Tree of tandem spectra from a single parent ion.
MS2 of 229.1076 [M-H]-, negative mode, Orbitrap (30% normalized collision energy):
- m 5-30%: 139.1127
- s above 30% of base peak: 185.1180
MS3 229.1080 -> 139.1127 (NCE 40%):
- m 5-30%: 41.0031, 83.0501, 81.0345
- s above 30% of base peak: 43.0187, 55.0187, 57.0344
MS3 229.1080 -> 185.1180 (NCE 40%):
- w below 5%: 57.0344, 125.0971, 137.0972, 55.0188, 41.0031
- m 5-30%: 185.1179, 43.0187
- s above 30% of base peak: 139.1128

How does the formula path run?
C11H17O5- -(C2H2O4)-> C9H15O-
C11H17O5- -(CO2)-> C10H17O3-
FORMULA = C11H18O5
SMILES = C=C(C(=O)O)C(CCCCCCO)C(=O)O
NAME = 2-(6-hydroxyhexyl)-3-methylidenebutanedioic acid
